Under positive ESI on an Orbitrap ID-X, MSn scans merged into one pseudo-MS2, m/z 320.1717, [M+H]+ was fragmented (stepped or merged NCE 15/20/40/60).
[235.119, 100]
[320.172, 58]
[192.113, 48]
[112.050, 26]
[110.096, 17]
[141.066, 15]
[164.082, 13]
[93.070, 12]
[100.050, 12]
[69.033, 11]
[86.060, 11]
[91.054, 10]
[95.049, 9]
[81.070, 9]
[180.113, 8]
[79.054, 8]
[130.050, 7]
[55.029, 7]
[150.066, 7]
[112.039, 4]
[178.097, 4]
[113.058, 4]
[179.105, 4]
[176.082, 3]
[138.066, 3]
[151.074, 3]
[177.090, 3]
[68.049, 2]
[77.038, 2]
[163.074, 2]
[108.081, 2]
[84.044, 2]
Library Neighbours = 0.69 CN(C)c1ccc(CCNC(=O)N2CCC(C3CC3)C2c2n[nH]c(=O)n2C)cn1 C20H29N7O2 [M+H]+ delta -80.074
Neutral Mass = 319.1644
Formula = C15H21N5O3
Fragments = 235.119 C11H15N4O2+; 192.113 C10H14N3O+; 164.082 C8H10N3O+; 141.066 C6H9N2O2+; 112.050 C4H6N3O+; 110.096 C7H12N+; 100.050 C3H6N3O+; 93.070 C7H9+
Groups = imide; urea; pyrrolidine
Smiles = Cn1c(C2C(C3CC3)CCN2C(=O)N2CCCC2=O)n[nH]c1=O
